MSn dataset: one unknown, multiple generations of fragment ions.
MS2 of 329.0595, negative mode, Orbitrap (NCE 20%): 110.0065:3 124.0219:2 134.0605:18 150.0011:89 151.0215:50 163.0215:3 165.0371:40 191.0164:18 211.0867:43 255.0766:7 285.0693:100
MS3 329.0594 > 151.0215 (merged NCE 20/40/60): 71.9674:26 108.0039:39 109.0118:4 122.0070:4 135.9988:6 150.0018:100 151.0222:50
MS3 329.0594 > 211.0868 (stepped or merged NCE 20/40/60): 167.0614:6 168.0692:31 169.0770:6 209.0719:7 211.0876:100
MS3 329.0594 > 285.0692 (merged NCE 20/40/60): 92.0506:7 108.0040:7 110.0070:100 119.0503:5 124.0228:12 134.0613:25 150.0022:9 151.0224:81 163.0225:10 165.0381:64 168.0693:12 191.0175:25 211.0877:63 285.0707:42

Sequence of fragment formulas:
C16H13N2O4S- -(C8H6N2O3)-> C8H7OS-
C16H13N2O4S- -(CO2)-> C15H13N2O2S-
Which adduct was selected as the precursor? [M-H]-. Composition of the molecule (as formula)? C16H14N2O4S. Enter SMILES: CC(=O)c1ccc(NC(=O)CSc2ncccc2C(=O)O)cc1. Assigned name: 2-{[2-(4-acetylanilino)-2-oxoethyl]sulfanyl}nicotinic acid.
